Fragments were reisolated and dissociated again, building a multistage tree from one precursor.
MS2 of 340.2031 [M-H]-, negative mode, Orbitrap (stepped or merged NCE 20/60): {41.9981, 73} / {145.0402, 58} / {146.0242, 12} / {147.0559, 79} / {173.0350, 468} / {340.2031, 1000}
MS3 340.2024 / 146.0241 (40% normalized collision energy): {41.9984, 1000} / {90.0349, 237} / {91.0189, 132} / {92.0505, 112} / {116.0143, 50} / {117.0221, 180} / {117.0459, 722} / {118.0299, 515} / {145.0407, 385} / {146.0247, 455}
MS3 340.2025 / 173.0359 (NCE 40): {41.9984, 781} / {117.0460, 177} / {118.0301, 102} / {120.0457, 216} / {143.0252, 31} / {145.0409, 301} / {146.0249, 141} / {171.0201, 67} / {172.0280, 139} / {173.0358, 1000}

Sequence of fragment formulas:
C20H26N3O2-, minus C12H22N2 gives C8H4NO2-
C20H26N3O2-, minus C11H21N gives C9H5N2O2-
{"formula": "C20H27N3O2", "smiles": "O=C1NCc2c(NC(=O)N3CCCC4(CCCCC4)CC3)cccc21"}
